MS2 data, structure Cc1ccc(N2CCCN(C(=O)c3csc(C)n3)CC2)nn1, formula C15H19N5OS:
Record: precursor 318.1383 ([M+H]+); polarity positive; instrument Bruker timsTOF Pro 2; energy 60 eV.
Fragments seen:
strong (>30%): 126.0014
medium (5-30%): 84.9746 98.0063 122.0718 125.0172 150.1030
weak (<5%): 93.0449 95.0606 110.0715 136.0870 148.0870
Ion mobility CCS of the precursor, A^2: 167.7
